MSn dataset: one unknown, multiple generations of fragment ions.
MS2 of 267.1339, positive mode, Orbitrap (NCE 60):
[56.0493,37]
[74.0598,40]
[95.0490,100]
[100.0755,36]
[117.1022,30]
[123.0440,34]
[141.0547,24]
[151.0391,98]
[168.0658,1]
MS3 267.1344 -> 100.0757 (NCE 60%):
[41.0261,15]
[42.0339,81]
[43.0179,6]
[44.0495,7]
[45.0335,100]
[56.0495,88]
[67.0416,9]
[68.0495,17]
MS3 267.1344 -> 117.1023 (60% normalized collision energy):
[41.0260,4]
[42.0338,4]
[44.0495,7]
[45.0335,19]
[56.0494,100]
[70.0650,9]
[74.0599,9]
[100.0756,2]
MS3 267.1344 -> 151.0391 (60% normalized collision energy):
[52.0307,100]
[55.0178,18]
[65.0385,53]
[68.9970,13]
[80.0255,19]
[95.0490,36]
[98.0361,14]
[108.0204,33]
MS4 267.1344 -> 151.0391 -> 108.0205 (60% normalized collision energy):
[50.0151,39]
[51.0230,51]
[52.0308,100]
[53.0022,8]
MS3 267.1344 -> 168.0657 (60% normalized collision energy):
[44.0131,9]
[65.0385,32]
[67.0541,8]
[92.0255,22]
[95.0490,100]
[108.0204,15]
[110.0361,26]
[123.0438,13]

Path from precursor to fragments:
C13H19N2O4+ -(C8H9NO3)-> C5H10NO+
C13H19N2O4+ -(C8H6O3)-> C5H13N2O+
C13H19N2O4+ -(C5H12N2O)-> C8H7O3+ -(C2H3O)-> C6H4O2+
C13H19N2O4+ -(C5H9NO)-> C8H10NO3+
Selected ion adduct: [M+H]+
Identify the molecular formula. C13H18N2O4
Structure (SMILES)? COc1ccc(O)c(C(=O)NCC2CNCCO2)c1
